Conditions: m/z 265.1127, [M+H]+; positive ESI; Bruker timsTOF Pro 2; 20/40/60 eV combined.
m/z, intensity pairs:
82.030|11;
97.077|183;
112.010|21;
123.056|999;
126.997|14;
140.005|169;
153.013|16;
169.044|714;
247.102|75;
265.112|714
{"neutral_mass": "264.1045", "precursor_ion": "C12H17N4OS+", "fragments": "247.102 C12H15N4S+; 169.044 C7H9N2OS+; 140.005 C5H4N2OS+; 123.056 C6H7N2O+; 97.077 C5H9N2+", "neutral_losses": "H2O (water) to 247.102", "formula": "C12H16N4OS", "rdbe": "7", "groups": "amide; pyrazole; thiazole", "smiles": "C(C)Cc1csc(NC(=O)c2cc(C)nn2C)n1"}
